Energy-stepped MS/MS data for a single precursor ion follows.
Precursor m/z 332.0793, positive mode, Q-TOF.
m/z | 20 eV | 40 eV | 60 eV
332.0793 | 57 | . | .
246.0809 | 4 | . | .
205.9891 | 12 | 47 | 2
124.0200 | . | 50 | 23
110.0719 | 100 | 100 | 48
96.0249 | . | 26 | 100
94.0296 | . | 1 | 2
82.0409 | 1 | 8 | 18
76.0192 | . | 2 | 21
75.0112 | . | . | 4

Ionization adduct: [M+H]+. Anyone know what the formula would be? C12H12F3N5OS. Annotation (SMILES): O=C(NCCCc1nc[nH]n1)c1cccnc1SC(F)(F)F.
